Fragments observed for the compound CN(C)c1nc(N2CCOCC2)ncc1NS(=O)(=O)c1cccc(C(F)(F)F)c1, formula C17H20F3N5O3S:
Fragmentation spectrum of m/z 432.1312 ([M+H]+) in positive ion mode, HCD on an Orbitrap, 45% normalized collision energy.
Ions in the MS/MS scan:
mass=193.1323, intensity=100 / mass=178.1088, intensity=90 / mass=223.1430, intensity=53 / mass=192.1244, intensity=32 / mass=138.0900, intensity=27 / mass=163.0978, intensity=24 / mass=177.1136, intensity=24 / mass=180.1244, intensity=20 / mass=222.1351, intensity=20 / mass=166.1215, intensity=17 / mass=180.0880, intensity=15 / mass=153.1008, intensity=12 / mass=165.1136, intensity=11 / mass=164.0928, intensity=10 / mass=207.1241, intensity=9 / mass=152.1056, intensity=9 / mass=166.1082, intensity=6 / mass=179.1165, intensity=6 / mass=176.1057, intensity=5 / mass=167.1166, intensity=5
